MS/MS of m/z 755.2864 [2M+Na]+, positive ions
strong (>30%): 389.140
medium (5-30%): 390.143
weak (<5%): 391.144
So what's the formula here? C20H19FN4O2
MS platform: Bruker timsTOF Pro 2
Collision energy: 20 eV
CCS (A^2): 272.0
